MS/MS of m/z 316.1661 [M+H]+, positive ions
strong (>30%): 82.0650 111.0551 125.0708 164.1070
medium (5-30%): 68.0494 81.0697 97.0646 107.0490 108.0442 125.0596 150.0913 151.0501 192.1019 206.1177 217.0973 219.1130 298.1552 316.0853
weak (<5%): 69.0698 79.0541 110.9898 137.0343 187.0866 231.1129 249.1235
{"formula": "C17H21N3O3", "fragments": "164.1070 C10H14NO+, 111.0551 C5H7N2O+, 82.0650 C5H8N+", "smiles": "COc1ncccc1NC(=O)CC1(n2cccc2)CCOCC1", "name": "EiM08-38832", "instrument": "Orbitrap ID-X", "collision_energy": "NCE 30"}
